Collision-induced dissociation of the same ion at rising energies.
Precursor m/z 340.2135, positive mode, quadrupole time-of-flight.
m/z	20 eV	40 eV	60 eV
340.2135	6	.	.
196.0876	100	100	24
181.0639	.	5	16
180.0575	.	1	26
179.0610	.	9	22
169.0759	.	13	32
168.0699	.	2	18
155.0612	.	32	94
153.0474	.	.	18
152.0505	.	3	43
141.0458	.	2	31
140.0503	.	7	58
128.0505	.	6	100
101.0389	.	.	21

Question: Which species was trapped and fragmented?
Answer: [M+H]+
Question: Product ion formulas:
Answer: 196.0876 C12H10N3+; 180.0575 C11H6N3+; 179.0610 C12H7N2+; 169.0759 C11H9N2+; 168.0699 C11H8N2+; 155.0612 C10H7N2+; 153.0474 C10H5N2+; 152.0505 C11H6N+
Question: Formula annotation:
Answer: C19H25N5O
Question: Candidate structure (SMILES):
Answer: CC(NCc1cn(C)nc1-c1ccc(C#N)cc1)C1CN(C)CCO1
